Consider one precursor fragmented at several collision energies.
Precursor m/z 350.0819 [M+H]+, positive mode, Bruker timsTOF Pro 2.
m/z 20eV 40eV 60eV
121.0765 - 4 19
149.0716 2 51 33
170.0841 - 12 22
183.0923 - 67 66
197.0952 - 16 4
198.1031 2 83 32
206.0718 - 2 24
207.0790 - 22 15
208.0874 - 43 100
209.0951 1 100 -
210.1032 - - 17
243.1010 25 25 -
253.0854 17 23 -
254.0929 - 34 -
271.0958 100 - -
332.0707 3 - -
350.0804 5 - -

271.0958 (C14H13N3O3+) is most intense at low collision energy but is overtaken by 208.0874 (C13H10N3+) at high collision energy.
fragments	271.0958 C14H13N3O3+; 254.0929 C14H12N3O2+; 210.1032 C13H12N3+; 208.0874 C13H10N3+; 206.0718 C13H8N3+; 198.1031 C12H12N3+; 183.0923 C12H11N2+; 149.0716 C8H9N2O+
formula	C15H15N3O5S
smiles	Cc1ccc(NS(C)(=O)=O)c(NC(=O)c2cccc(C(=O)O)n2)c1
